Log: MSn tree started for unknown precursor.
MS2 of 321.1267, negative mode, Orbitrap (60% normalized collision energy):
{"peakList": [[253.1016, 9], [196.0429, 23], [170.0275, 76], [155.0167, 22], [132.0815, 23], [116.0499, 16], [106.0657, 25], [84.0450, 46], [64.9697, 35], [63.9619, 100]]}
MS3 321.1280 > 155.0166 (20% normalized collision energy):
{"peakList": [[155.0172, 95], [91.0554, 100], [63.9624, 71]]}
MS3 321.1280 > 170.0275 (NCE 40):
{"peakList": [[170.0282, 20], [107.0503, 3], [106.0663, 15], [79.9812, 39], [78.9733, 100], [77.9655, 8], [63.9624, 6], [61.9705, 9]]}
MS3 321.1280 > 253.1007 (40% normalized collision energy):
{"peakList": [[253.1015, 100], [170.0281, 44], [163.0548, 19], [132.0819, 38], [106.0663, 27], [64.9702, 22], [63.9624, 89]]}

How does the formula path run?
C16H21N2O3S- -(C9H14N2O)-> C7H7O2S-
C16H21N2O3S- -(C9H13NO)-> C7H8NO2S-
C16H21N2O3S- -(C4H4O)-> C12H17N2O2S-
Q: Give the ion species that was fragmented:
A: [M-H]-
Q: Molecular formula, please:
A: C16H22N2O3S
Q: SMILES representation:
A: C1CC(NS(=O)(=O)c2ccccc2C)CCN1C(=O)C1CC1
